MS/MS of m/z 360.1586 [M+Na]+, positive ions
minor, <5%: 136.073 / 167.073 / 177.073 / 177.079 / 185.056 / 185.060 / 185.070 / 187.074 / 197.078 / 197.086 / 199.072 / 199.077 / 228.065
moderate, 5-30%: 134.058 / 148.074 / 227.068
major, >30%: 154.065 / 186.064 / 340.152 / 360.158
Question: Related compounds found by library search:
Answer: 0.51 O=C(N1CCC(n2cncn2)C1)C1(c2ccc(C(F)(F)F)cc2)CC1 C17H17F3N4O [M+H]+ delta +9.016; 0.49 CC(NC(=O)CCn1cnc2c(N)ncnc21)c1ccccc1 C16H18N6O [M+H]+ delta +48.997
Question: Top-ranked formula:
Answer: C18H24FNO4
Question: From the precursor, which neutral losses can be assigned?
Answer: FH (hydrogen fluoride) to 340.152
Question: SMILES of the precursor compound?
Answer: CC1(C)Cc2cccc(OCC(=O)N3CCCC(F)(CO)C3)c2O1
Question: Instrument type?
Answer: Bruker timsTOF Pro 2
Question: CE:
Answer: 40 eV
Question: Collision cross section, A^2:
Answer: 189.1
